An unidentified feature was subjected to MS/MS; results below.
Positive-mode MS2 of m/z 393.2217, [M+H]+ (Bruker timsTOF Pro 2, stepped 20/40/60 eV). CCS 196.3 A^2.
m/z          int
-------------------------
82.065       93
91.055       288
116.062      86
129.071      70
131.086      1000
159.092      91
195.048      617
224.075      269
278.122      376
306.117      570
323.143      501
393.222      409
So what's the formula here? C21H32N2O3S. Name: N-(2-methylbutan-2-yl)-1-(5,6,7,8-tetrahydronaphthalene-2-sulfonyl)piperidine-4-carboxamide. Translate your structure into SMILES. CCC(C)(C)NC(=O)C1CCN(S(=O)(=O)c2ccc3c(c2)CCCC3)CC1.
